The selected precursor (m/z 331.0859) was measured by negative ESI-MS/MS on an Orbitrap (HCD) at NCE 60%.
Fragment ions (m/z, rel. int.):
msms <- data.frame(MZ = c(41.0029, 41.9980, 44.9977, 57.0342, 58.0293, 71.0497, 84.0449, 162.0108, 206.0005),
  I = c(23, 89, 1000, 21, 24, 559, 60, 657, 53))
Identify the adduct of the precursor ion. [M-H]-. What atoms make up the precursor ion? C17H16ClN2O3-. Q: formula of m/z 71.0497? C4H7O-. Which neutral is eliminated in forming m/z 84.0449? C13H10ClNO2. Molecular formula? C17H17ClN2O3. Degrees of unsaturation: 10. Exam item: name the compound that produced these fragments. 1-(5-chloroquinoline-8-carbonyl)-3-methylpiperidine-3-carboxylic acid. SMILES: CC1(C(=O)O)CCCN(C(=O)c2ccc(Cl)c3cccnc23)C1.
